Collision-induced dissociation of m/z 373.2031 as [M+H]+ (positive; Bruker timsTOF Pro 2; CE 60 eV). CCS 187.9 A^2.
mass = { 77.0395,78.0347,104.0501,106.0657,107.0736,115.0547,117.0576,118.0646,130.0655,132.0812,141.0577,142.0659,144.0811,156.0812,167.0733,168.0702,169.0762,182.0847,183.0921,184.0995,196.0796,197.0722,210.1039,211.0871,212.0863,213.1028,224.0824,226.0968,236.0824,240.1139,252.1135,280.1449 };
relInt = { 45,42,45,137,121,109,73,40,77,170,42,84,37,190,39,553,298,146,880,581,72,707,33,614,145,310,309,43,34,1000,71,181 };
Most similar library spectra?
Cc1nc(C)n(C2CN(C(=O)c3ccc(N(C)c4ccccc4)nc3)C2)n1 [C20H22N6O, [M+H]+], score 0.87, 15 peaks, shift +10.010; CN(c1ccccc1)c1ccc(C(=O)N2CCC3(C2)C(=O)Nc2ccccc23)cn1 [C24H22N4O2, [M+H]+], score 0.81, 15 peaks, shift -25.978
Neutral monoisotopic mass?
372.1950
Formula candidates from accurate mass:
C20H25FN4O2 (-0.9 ppm), C23H24N4O (+2.2 ppm), C22H29ClN2O (-2.7 ppm), C13H30F2N6S2 (+4.5 ppm); 59 CHNOPSFCl formulas within 10 ppm
MolecularFormula:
C23H24N4O
Assign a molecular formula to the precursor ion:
C23H25N4O+
Assign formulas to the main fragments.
240.1139 C14H14N3O+, 211.0871 C13H11N2O+, 197.0722 C12H9N2O+, 184.0995 C12H12N2+, 183.0921 C12H11N2+
Assigned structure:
CN(c1ccccc1)c1ccc(C(=O)N2CCC(Nc3ccccc3)C2)cn1
